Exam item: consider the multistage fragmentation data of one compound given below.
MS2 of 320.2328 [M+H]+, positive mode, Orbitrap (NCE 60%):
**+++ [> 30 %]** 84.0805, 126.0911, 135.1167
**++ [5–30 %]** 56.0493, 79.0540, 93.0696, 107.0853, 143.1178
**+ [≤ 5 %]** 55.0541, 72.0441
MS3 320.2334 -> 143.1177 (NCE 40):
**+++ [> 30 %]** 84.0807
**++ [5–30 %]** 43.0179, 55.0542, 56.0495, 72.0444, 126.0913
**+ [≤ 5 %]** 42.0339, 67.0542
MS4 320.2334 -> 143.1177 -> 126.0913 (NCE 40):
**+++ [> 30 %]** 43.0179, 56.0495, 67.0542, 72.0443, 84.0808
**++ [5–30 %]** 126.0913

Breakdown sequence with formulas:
C18H30N3O2+ -(C11H15NO)-> C7H15N2O+ -(H3N)-> C7H12NO+
Candidate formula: C18H29N3O2. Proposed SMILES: CC(=O)N1CCC(NC(=O)NC23CC4CC(CC(C4)C2)C3)CC1.
